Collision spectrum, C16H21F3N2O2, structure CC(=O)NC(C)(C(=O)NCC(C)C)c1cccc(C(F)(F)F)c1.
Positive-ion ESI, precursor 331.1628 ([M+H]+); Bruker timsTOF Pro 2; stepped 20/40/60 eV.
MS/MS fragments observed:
289.153 | 3 / 272.127 | 7 / 258.074 | 4 / 244.132 | 9 / 230.079 | 16 / 188.069 | 100 / 74.097 | 3
